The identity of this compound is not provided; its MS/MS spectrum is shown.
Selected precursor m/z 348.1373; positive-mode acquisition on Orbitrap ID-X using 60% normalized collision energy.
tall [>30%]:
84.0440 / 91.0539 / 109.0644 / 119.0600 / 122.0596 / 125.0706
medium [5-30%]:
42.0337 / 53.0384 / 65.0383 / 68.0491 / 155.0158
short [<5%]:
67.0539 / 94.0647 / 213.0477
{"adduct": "[M+H]+", "neutral_mass": "347.1304", "precursor_ion": "C17H22N3O3S+", "fragments": "155.0158 C7H7O2S+, 125.0706 C6H9N2O+, 122.0596 C7H8NO+, 119.0600 C7H7N2+, 91.0539 C7H7+, 84.0440 C4H6NO+, 68.0491 C4H6N+, 42.0337 C2H4N+", "formula": "C17H21N3O3S", "rdbe": "9", "groups": "sulfonamide, benzene ring, pyrrolidine, pyrimidine", "smiles": "Cc1ccc(S(=O)(=O)N2CCC(Oc3cc(C)nc(C)n3)C2)cc1"}
